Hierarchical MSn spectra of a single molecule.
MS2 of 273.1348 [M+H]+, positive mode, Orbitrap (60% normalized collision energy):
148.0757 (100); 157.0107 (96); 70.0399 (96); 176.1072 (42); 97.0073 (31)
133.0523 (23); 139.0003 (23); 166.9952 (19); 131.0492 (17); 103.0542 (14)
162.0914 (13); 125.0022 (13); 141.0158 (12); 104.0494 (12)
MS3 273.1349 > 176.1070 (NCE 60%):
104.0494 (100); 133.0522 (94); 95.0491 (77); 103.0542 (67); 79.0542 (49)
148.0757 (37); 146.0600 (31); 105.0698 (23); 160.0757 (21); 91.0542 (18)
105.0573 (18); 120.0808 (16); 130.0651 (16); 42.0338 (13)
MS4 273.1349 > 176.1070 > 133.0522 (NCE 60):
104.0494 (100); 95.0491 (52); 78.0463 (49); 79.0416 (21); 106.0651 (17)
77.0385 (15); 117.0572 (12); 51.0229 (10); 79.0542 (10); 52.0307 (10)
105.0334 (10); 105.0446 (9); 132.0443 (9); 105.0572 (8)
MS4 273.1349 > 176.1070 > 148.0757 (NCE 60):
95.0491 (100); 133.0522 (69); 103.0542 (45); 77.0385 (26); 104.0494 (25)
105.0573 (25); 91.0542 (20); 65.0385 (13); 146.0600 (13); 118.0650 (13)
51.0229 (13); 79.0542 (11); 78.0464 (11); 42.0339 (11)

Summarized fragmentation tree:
C14H17N4O2+ -(C3H3N3O)-> C11H14NO+ -(C3H7)-> C8H7NO+
C14H17N4O2+ -(C3H3N3O)-> C11H14NO+ -(C2H4)-> C9H10NO+
What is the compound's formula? C14H16N4O2
Report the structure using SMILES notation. CC(C(=O)N1CCCc2cccc(O)c21)n1cncn1
What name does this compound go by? 1-(8-hydroxy-1,2,3,4-tetrahydroquinolin-1-yl)-2-(1H-1,2,4-triazol-1-yl)propan-1-one
